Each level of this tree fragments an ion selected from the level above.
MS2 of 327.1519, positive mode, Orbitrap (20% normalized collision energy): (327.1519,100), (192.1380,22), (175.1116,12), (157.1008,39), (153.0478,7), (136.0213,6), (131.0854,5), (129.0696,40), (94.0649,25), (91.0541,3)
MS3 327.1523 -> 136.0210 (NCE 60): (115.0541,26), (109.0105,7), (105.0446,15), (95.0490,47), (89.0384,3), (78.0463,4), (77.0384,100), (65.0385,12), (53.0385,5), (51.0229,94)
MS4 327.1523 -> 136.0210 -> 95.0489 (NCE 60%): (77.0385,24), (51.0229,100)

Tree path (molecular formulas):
C19H23N2OS+ -(C12H17NO)-> C7H6NS+
{"adduct": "[M+H]+", "formula": "C19H22N2OS", "smiles": "S=C(NCC1(c2ccccc2)CCOCC1)Nc1ccccc1"}
